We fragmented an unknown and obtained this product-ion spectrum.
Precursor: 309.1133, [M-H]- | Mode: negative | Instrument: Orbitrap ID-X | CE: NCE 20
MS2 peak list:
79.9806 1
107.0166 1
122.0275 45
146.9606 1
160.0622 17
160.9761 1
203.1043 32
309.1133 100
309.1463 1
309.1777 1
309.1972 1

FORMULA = C12H18N6O2S
SMILES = CCCS(=O)(=O)NCCNc1ccc(-n2cccn2)nn1
